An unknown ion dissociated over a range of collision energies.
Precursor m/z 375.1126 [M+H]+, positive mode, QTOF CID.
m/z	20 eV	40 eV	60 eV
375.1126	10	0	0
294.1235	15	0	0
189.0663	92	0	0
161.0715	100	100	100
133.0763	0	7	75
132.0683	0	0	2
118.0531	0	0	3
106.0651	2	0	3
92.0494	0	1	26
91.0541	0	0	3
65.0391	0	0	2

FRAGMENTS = 294.1235 C17H16N3O2+; 189.0663 C10H9N2O2+; 161.0715 C9H9N2O+; 133.0763 C8H9N2+; 92.0494 C6H6N+
FORMULA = C17H18N4O4S
SMILES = Cn1c(=O)n(CC(=O)Nc2ccc(CS(N)(=O)=O)cc2)c2ccccc21
